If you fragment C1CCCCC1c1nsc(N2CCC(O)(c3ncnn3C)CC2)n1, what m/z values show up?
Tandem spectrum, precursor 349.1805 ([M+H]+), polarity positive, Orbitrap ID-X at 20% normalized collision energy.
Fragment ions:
84.0554|17 <C3H6N3+>
190.0972|8
266.1322|93 <C13H20N3OS+>
331.1696|5 <C16H23N6S+>
349.1799|100 <C16H25N6OS+>
